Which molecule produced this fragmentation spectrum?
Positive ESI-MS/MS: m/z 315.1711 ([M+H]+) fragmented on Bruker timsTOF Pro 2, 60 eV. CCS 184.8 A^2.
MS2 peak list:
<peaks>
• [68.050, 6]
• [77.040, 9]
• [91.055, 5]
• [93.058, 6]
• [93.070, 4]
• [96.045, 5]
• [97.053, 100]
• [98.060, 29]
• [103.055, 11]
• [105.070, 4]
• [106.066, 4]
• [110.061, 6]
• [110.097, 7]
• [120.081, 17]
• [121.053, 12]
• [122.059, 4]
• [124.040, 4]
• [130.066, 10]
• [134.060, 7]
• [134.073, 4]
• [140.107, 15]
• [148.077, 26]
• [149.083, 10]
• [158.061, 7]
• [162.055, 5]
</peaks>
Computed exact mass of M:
314.1630
Which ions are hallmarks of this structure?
77.040 = phenyl
What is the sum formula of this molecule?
C18H22N2O3
Proposed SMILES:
Cc1nc(CC(C)C)oc1C(=O)Nc1ccc2c(c1)CCCO2
Compound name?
N-(3,4-dihydro-2H-1-benzopyran-6-yl)-4-methyl-2-(2-methylpropyl)-1,3-oxazole-5-carboxamide
